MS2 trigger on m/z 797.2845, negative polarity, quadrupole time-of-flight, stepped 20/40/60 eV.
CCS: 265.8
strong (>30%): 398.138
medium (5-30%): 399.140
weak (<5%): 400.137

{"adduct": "[2M-H]-", "formula": "C20H22ClN5O2", "precursor_ion": "C40H43Cl2N10O4-"}
